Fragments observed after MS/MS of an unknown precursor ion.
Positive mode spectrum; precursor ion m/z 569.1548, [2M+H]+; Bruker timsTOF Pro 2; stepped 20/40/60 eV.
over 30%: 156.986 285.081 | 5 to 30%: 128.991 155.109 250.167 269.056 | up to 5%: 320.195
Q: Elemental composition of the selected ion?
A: C26H29Cl2F2N4O4+
Q: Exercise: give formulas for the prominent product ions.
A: 156.986 C7H3ClFO+; 128.991 C6H3ClF+
Q: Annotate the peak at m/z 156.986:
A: C7H3ClFO+
Q: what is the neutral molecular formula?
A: C13H14ClFN2O2
Q: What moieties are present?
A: amide, benzene ring, pyrrolidine, aryl fluoride, aryl chloride
Q: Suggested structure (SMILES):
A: C1(C(N)=O)CN(C(=O)c2ccc(Cl)c(F)c2)CC1C
